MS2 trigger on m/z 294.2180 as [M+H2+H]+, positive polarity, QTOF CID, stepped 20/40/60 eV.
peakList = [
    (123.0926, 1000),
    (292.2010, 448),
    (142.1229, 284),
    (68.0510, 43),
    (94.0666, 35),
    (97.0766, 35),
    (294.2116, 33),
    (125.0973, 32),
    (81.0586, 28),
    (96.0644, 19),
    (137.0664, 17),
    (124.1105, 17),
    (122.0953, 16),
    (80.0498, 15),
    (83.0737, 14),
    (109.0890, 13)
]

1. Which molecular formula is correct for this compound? C16H25N3O2
2. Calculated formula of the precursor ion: C16H28N3O2+
3. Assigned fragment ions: 142.1229 C8H16NO+, 123.0926 C7H11N2+, 68.0510 C4H6N+
4. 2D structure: C1CCOC1C1CCCN1C(=O)C(C)c1c(C)n[nH]c1C
